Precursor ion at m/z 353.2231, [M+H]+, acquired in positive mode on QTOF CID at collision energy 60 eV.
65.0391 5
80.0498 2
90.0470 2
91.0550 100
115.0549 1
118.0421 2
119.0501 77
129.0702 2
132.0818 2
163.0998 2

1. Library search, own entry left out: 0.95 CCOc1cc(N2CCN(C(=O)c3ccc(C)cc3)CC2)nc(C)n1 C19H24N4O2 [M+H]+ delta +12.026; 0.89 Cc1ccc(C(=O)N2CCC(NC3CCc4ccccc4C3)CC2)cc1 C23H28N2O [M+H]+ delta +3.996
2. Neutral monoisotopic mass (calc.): 352.2151
3. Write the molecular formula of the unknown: C22H28N2O2
4. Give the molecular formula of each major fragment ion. 119.0501 C8H7O+; 91.0550 C7H7+; 65.0391 C5H5+
5. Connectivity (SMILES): CN(C)C(=O)c1cccc(CN2CCCC(CO)(c3ccccc3)C2)c1
